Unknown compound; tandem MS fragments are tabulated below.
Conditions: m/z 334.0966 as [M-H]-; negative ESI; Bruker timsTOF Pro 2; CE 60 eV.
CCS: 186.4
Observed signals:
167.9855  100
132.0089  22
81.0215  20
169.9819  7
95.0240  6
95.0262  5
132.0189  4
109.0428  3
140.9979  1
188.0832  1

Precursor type [M-H]-; M(neutral) = 334.0966 + 1.0073 = 335.1039 Da.
Taking C16H18ClN3O3 from the 71 candidates at 10 ppm (+0.6 ppm error, RDBE 9).
Sub-formulas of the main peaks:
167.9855 C7H3ClNO2-, loss of C9H14N2O
132.0189 C6H2N3O-, loss of C10H15ClO2
132.0089 C7H2NO2-, loss of C9H15ClN2O
95.0240 C4H3N2O-, loss of C12H14ClNO2
Substructure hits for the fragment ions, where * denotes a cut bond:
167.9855 *Oc1ccc(NC(*)=O)cc1Cl
95.0240 *n1cccnc1=O
Structure: CC(C)COc1ccc(NC(=O)Cn2cccnc2=O)cc1Cl (C16H18ClN3O3).
